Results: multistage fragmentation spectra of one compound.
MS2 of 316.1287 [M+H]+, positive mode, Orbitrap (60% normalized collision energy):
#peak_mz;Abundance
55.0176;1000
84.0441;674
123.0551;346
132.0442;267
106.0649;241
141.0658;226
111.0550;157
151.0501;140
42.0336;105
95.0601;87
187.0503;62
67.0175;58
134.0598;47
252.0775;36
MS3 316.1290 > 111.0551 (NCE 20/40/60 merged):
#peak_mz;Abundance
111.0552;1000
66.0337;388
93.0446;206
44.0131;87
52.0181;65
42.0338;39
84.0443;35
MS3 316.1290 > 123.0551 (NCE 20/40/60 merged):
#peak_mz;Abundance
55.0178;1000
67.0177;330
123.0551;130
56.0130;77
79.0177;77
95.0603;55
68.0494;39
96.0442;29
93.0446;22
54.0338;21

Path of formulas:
C16H18N3O4+ -(C11H11NO3)-> C5H7N2O+
C16H18N3O4+ -(C10H11NO3)-> C6H7N2O+
{"formula": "C16H17N3O4", "smiles": "CCOC(=O)c1ccccc1NC(=O)Cn1cnc(C)cc1=O"}
